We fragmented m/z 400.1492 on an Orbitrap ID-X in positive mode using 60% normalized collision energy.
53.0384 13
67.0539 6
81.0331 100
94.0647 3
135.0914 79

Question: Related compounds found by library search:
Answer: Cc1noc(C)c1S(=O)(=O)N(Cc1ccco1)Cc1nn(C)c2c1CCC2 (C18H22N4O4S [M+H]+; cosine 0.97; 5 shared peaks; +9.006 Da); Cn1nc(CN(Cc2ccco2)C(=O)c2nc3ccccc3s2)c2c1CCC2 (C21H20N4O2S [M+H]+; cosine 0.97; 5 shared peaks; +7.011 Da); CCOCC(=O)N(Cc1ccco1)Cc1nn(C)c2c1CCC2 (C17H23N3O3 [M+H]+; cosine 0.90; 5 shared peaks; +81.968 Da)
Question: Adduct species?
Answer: [M+H]+
Question: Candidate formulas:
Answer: C21H22FN3O2S (+0.6 ppm), C17H25ClF3NO4 (-1.2 ppm), C11H20F3N9O2S (+1.6 ppm), C14H26ClN3O8 (+2.7 ppm), C16H17N9O4 (+3.9 ppm); 68 CHNOPSFCl formulas within 5 ppm
Question: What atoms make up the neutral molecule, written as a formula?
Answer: C21H22FN3O2S
Question: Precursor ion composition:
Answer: C21H23FN3O2S+
Question: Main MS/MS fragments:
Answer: 135.0914 C8H11N2+, 94.0647 C6H8N+, 81.0331 C5H5O+, 53.0384 C4H5+
Question: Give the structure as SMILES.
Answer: Cn1nc(CN(Cc2ccco2)C(=O)CSc2ccc(F)cc2)c2c1CCC2
